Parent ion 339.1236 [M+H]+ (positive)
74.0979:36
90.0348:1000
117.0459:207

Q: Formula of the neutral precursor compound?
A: C13H18N6O3S
Q: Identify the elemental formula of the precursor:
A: C13H19N6O3S+
Q: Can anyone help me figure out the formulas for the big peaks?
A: 74.0979 C4H12N+
Q: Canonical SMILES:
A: CCN(CC)C(=O)CNS(=O)(=O)c1cccc(-n2cnnn2)c1
Q: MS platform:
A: Bruker timsTOF Pro 2
Q: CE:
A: 60 eV
Q: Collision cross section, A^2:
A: 248.0
